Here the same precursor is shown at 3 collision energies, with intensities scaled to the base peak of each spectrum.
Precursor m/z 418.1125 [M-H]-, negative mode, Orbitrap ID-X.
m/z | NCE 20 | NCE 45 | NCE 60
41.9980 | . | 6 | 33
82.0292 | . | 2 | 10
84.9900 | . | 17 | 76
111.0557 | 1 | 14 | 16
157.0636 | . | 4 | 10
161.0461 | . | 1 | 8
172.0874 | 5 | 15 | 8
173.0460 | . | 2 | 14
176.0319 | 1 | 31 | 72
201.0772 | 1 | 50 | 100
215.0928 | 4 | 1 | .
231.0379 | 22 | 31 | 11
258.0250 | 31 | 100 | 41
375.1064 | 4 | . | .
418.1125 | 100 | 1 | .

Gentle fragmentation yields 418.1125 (C19H15F3N5O3-) as the main ion, while stronger fragmentation makes 201.0772 (C10H9N4O-) the main ion.
Molecular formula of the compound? C19H16F3N5O3
Translate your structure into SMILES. O=C(Cn1nc(-c2cccnc2)n(C2CC2)c1=O)Nc1ccc(OC(F)(F)F)cc1
